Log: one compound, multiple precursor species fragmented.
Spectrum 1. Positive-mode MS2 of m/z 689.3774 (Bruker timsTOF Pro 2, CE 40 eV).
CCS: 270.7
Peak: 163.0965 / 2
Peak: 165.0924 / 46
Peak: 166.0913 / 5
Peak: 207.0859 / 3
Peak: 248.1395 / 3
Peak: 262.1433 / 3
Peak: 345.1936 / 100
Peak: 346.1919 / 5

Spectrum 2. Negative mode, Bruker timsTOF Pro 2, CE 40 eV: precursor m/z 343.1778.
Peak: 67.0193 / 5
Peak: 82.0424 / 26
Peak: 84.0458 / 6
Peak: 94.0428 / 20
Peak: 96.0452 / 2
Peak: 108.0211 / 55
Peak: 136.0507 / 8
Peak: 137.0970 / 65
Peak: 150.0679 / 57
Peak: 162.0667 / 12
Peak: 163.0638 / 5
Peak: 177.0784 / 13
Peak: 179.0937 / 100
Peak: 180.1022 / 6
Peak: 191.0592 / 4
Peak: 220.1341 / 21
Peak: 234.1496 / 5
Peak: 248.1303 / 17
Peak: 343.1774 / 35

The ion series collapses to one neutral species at 344.1851 from 689.3774 as [2M+H]+; 344.1851 from 343.1778 as [M-H]-.
1. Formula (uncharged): C18H24N4O3
2. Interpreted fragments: from the [M-H]- precursor, 179.0937 C8H11N4O-, 150.0679 C7H8N3O-, 137.0970 C9H13O-, 108.0211 C4H2N3O-, 82.0424 C3H4N3-
3. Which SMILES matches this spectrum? CC(C)(C)c1cc(C(=O)N2CCC(C(=O)Nc3cn[nH]c3)C2)c(C)o1
